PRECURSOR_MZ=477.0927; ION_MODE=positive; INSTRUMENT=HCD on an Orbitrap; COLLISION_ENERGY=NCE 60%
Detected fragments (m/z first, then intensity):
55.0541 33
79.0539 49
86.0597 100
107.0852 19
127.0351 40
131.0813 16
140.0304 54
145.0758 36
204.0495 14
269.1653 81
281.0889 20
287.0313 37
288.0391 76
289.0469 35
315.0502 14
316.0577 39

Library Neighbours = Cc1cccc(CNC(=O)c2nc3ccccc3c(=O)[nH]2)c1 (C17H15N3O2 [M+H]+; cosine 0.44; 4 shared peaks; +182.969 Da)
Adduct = [M+H]+
Neutral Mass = 476.0852
Formula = C25H15ClF2N4O2
Fragments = 140.0304 C7H4F2N+; 79.0539 C6H7+
Class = Benzazepines
Smiles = c12nc(Nc3ccc(C(=O)O)cc3)ncc1CN=C(c1c(F)cccc1F)c1cc(Cl)ccc1-2
